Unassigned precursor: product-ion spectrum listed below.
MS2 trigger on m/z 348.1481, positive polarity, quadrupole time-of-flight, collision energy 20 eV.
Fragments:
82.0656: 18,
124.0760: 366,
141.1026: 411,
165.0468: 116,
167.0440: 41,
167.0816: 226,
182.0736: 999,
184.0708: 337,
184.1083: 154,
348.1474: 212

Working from [M+H]+: M = 348.1481 - 1.0073 = 347.1408 Da.
Of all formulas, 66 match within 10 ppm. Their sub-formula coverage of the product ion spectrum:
C13H19F2N5O4 +0.9 ppm, 87%
C18H22ClN3O2 +2.2 ppm, 86%
C17H22N3O3P +2.7 ppm, 86%
C16H18FN5O3 +4.2 ppm, 87%
C13H22FN5O3S -5.5 ppm, 87%
On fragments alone C18H22ClN3O2 and C13H19F2N5O4 are a draw. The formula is C18H22ClN3O2 (+2.2 ppm, RDBE 9).
Major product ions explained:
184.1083 C8H14N3O2+, loss of C10H9Cl
182.0736 C10H13ClN+, loss of C8H10N2O2
167.0816 C8H11N2O2+, loss of C10H12ClN
165.0468 C10H10Cl+, loss of C8H13N3O2
141.1026 C7H13N2O+, loss of C11H10ClNO
124.0760 C7H10NO+, loss of C11H13ClN2O
Answer: C18H22ClN3O2, Cc1noc(C)c1CCNC(=O)NCC1(c2cccc(Cl)c2)CC1
A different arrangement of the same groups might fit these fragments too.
